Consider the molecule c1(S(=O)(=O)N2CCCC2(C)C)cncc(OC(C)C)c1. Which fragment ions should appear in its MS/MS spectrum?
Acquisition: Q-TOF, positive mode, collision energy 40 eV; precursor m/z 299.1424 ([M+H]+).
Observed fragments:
BEGIN PEAKS
257.096 <117>
187.017 <120>
177.015 <44>
175.018 <707>
160.007 <148>
157.991 <113>
112.040 <181>
111.031 <35>
98.097 <1000>
96.045 <318>
95.037 <147>
94.029 <275>
84.044 <25>
83.086 <92>
81.070 <606>
79.054 <69>
END PEAKS
Collision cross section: 172.7
